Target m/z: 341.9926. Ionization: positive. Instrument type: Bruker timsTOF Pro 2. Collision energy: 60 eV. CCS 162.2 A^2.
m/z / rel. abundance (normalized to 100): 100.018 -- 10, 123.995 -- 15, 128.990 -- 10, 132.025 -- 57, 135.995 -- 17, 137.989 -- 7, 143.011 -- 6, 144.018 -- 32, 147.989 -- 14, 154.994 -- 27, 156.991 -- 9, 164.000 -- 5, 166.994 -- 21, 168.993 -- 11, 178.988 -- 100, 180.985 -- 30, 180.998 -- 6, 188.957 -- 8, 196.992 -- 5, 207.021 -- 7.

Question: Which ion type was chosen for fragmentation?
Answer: [M+H]+
Question: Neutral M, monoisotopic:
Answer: 340.9849
Question: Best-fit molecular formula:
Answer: C10H7ClF3N3O3S
Question: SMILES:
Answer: Cc1nc(NS(=O)(=O)c2ccc(Cl)cc2C(F)(F)F)no1
